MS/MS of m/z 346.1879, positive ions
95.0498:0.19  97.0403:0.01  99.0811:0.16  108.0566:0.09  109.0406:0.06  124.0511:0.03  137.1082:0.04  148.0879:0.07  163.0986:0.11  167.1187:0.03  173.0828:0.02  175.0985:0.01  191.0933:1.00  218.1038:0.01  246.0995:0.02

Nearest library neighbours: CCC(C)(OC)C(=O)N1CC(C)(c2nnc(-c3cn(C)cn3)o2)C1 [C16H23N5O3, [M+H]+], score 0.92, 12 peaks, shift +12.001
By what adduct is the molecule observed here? [M+H]+
Anyone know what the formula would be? C17H23N5O3
Identify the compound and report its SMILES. COC1(C(=O)N2CC(C)(c3nnc(-c4cn(C)cn4)o3)C2)CCCC1
Instrument: Bruker timsTOF Pro 2
Energy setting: 40 eV
Collision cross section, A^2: 180.6
